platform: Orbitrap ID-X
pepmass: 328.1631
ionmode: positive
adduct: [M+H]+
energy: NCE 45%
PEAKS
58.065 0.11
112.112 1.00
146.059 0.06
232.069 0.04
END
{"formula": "C16H20F3N3O", "smiles": "O=C(CN1CCCCCC1)NN=Cc1cccc(C(F)(F)F)c1", "name": "2-(1-azepanyl)-N'-[3-(trifluoromethyl)benzylidene]acetohydrazide"}
